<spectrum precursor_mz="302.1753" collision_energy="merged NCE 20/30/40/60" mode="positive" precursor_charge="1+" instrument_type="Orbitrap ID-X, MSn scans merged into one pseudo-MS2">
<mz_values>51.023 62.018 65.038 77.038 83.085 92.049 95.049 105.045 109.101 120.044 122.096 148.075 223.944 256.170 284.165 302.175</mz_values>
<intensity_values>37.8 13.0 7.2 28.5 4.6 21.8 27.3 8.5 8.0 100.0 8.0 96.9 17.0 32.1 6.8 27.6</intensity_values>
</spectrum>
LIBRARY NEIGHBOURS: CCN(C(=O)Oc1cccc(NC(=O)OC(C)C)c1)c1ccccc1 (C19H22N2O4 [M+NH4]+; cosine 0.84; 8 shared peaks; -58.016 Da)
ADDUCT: [M+H]+
NEUTRAL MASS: 301.1678
FORMULA: C18H23NO3
FRAGMENTS: 148.075 C9H10NO+, 120.044 C7H6NO+, 51.023 C4H3+
DIAGNOSTIC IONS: 77.038 = phenyl
RDBE: 8
SMILES: CCN(C(=O)C12CCC(C)(C(=O)O1)C2(C)C)c1ccccc1
